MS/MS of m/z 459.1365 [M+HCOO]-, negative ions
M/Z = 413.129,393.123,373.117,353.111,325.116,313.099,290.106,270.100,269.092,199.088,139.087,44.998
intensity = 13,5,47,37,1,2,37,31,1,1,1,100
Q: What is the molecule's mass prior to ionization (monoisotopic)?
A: 414.1378
Q: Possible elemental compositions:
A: C17H20F6N2O3 (+1.2 ppm), C23H21F3N2S (+1.3 ppm), C15H20F2N8O2S (-3.6 ppm), C15H26ClF2N4O3P (-3.9 ppm); 93 CHNOPSFCl formulas within 5 ppm
Q: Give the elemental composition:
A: C17H20F6N2O3
Q: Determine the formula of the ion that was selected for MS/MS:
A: C18H21F6N2O5-
Q: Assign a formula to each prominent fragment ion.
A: 413.129 C17H19F6N2O3-; 393.123 C17H18F5N2O3-; 373.117 C17H17F4N2O3-; 353.111 C17H16F3N2O3-
Q: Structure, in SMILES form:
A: O=C(NCC1CCCCN1)c1cc(OCC(F)(F)F)ccc1OCC(F)(F)F
Q: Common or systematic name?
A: flecainide
Q: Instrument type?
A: Orbitrap ID-X
Q: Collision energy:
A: NCE 20
